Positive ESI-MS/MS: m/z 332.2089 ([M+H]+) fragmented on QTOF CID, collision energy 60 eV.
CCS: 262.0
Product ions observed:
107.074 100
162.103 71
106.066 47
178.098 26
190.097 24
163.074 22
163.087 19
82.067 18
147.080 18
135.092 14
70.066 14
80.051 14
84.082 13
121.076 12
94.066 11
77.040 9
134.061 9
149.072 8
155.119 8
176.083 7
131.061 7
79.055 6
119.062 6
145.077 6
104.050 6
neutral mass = 331.2008
precursor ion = C17H26N5O2+
fragments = 190.097 C10H12N3O+; 178.098 C9H12N3O+; 162.103 C9H12N3+; 135.092 C8H11N2+; 107.074 C7H9N+; 106.066 C7H8N+; 82.067 C5H8N+; 70.066 C4H8N+
diagnostic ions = 84.082 = tetrahydropyridinium (piperidine type)
formula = C17H25N5O2
rdbe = 8
groups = amide; secondary amine; pyridine; piperidine; pyrazole
smiles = C1(N(C)C(=O)COc2nn(C)c3nc(C)cc(C)c23)CCNCC1
